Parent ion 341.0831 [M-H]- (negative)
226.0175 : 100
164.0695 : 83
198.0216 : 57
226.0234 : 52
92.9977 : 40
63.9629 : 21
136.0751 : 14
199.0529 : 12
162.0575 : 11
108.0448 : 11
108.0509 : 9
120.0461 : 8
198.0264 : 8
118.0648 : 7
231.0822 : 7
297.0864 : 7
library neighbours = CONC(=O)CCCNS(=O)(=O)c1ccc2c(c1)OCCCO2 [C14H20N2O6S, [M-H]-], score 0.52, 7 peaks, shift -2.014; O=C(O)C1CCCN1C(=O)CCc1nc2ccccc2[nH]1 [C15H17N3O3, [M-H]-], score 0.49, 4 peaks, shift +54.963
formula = C14H18N2O6S
precursor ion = C14H17N2O6S-
smiles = O=C(O)c1ccc(S(=O)(=O)N2CCCC2C(=O)N2CCCC2)o1
instrument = Bruker timsTOF Pro 2
collision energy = 40 eV
ccs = 176.5
